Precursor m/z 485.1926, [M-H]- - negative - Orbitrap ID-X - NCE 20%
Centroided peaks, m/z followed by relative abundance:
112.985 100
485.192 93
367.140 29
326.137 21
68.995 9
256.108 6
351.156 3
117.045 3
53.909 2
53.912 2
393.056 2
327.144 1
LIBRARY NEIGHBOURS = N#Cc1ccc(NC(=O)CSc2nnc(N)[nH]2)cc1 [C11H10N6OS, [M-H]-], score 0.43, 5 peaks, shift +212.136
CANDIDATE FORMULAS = C21H35ClN6OS2 (-0.7 ppm), C19H36Cl2N4O6 (-2.7 ppm), C26H26N6O4 (-3.4 ppm); 139 CHNOPSFCl formulas within 5 ppm
FORMULA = C26H26N6O4
RDBE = 17
